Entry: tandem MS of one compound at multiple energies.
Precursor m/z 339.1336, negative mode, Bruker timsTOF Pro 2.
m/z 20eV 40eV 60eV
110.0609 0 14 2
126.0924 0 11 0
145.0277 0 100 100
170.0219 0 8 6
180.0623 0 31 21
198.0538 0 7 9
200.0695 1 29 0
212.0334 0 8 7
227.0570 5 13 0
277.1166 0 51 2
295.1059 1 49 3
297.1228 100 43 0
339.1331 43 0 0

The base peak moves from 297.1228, C15H16F3N2O-, at the lowest energy to 145.0277, C7H4F3-, at the highest.
How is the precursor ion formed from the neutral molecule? [M-H]-
Fragmentation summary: 297.1228 C15H16F3N2O-, 295.1059 C15H14F3N2O-, 227.0570 C11H8F3NO-, 200.0695 C10H9F3N-, 180.0623 C10H8F2N-, 145.0277 C7H4F3-, 126.0924 C7H12NO-, 110.0609 C6H8NO-
Which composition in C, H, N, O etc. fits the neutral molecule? C17H19F3N2O2
Which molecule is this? (2R)-1-acetyl-N-{1-[4-(trifluoromethyl)phenyl]cyclopropyl}pyrrolidine-2-carboxamide
Connectivity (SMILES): CC(=O)N1CCCC1C(=O)NC1(c2ccc(C(F)(F)F)cc2)CC1
